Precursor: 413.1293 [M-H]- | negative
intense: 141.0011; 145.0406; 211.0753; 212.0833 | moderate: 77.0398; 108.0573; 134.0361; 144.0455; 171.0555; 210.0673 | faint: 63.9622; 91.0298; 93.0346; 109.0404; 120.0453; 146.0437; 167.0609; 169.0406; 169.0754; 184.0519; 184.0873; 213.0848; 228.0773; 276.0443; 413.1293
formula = C20H22N4O4S
smiles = Cc1nccc(NC(=O)c2cccc(S(=O)(=O)N3CC4CC5CC4C3C5O)c2)n1
instrument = Bruker timsTOF Pro 2
collision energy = 60 eV
ccs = 191.8
